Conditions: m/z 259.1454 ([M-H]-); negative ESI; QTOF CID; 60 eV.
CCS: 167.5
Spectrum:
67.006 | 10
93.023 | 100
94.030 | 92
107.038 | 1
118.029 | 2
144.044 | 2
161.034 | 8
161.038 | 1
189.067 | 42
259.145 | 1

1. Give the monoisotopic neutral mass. 260.1525
2. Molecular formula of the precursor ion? C15H19N2O2-
3. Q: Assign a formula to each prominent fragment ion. 189.067 C10H9N2O2-; 161.034 C8H5N2O2-; 94.030 C5H4NO-; 93.023 C5H3NO-; 67.006 C3HNO-
4. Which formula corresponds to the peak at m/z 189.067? C10H9N2O2-
5. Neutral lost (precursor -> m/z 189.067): C5H10
6. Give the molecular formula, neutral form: C15H20N2O2
7. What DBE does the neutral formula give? 7
8. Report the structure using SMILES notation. O=C(c1cc(O)ccn1)N1CCCC1C1CCCC1
